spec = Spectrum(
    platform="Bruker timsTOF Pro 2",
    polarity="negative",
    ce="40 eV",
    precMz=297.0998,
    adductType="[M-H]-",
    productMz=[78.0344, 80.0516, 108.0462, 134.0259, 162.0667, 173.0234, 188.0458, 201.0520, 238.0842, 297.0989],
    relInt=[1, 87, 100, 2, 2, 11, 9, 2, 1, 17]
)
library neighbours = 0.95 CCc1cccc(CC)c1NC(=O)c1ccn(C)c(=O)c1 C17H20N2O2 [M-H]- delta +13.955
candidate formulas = C15H14N4O3 (+1.6 ppm), C11H19FO8 (+2.3 ppm), C14H19ClN2O3 (-4.5 ppm), C13H11FN8 (-6.7 ppm); 37 CHNOPSFCl formulas within 10 ppm
formula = C15H14N4O3
fragments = 188.0458 C9H6N3O2-; 108.0462 C6H6NO-; 80.0516 C5H6N-
name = N-[3-(furan-2-yl)-1-methyl-1H-pyrazol-5-yl]-1-methyl-2-oxo-1,2-dihydropyridine-4-carboxamide
smiles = Cn1nc(-c2ccco2)cc1NC(=O)c1ccn(C)c(=O)c1
